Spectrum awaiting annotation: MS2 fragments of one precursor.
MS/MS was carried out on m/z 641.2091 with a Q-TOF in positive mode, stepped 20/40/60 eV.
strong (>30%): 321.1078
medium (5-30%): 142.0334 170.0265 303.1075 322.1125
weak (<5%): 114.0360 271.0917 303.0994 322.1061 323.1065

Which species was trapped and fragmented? [2M+H]+
Candidate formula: C13H18F2N2O3S
Contained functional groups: amide; alcohol; thiazole
SMILES: Cc1sc(=O)n(CC(=O)NC2CCCC(F)(F)C2O)c1C
